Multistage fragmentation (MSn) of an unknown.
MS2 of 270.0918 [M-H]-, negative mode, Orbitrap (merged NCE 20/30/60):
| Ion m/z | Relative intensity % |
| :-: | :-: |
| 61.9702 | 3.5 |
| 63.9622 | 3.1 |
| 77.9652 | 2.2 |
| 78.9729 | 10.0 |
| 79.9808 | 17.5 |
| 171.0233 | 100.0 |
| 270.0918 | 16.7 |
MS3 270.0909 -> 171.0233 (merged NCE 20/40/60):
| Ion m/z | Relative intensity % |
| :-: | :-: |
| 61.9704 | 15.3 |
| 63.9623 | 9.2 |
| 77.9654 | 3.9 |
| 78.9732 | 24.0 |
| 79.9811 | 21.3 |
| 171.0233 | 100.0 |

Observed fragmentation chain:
C11H16N3O3S- -(C5H9NO)-> C6H7N2O2S-
Question: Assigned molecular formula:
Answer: C11H17N3O3S
Question: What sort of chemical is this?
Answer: Benzenesulfonamides
Question: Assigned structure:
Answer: CCCCNC(=O)NS(=O)(=O)c1ccc(N)cc1
Question: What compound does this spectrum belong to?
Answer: Carbutamide
